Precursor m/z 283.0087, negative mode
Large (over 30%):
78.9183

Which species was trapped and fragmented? [M-H]-
Which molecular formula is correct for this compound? C11H13BrN2O2
Any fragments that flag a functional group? 78.9183 = bromide
Substructure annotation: carboxylic acid, pyridine, piperidine, aryl bromide
SMILES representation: O=C(O)C1CCN(c2cccc(Br)n2)CC1
MS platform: Orbitrap ID-X
Which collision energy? NCE 60
